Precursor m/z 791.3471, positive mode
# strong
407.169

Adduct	[2M+Na]+
Formula	C20H24N4O4
Fragments	407.169 C20H24N4NaO4+
Instrument	Bruker timsTOF Pro 2
Collision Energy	20 eV
Ccs	278.7
